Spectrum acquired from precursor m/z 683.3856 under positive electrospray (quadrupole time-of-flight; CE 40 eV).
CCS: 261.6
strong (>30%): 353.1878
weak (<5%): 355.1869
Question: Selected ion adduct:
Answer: [2M+Na]+
Question: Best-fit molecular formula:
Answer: C16H30N2O3S
